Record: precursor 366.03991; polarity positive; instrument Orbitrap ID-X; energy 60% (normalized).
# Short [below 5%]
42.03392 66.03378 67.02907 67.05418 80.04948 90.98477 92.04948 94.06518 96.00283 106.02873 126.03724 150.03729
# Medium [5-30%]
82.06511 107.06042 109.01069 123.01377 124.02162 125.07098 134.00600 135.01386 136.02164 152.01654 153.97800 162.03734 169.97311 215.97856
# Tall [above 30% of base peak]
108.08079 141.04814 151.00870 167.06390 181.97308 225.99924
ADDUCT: [M+H]+
NEUTRAL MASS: 365.0326
PRECURSOR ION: C15H16N3O2S3+
FRAGMENTS: 225.99924 C9H8NO2S2+, 181.97308 C7H4NOS2+, 167.06390 C8H11N2S+, 141.04814 C6H9N2S+, 136.02164 C7H6NS+, 134.00600 C7H4NS+, 124.02162 C6H6NS+, 123.01377 C6H5NS+
FORMULA: C15H15N3O2S3
RDBE: 10
GROUPS: thioether, benzene ring, thiazole, pyrimidine
SMILES: Cc1cc(C)nc(SCCS(=O)(=O)c2nc3ccccc3s2)n1
